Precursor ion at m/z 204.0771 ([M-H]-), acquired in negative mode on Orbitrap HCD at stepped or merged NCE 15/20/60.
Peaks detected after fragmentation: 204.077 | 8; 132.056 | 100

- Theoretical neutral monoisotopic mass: 205.0851
- Which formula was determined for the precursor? C10H10N3O2-
- Which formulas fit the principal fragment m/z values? 132.056 C7H6N3-
- Suggest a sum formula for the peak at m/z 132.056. C7H6N3-
- Which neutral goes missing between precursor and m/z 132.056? C3H4O2
- What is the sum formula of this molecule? C10H11N3O2
- Total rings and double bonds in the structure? 7
- What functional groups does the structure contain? carboxylic acid, pyridine, pyrazole
- Suggested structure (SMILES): c1c2cc(C)cnc2nn1CCC(=O)O
